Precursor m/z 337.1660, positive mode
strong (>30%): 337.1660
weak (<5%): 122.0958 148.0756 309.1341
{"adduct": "[M+H]+", "candidate_formulas": "C19H20N4O2 (+0.3 ppm), C11H21F5N4O2 (+0.8 ppm), C14H23F3N4S (-2.5 ppm); 23 CHNOPSFCl formulas within 5 ppm", "formula": "C19H20N4O2", "precursor_ion": "C19H21N4O2+", "smiles": "CCn1cnc2cc(NC(=O)c3ccc(N(C)C)cc3)ccc2c1=O", "instrument": "Orbitrap ID-X", "collision_energy": "NCE 20%"}
